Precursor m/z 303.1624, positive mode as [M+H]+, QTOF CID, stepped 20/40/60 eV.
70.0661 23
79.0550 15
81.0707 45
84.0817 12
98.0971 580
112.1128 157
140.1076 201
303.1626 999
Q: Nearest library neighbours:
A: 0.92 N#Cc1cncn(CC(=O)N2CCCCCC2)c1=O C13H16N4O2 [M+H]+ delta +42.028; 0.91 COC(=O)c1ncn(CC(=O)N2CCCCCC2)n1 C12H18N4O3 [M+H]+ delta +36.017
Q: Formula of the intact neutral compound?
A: C16H19FN4O
Q: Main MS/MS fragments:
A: 140.1076 C8H14NO+, 112.1128 C7H14N+, 98.0971 C6H12N+, 81.0707 C6H9+
Q: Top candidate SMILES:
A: CC1CCCCN1C(=O)Cn1cc(-c2ccccc2F)nn1
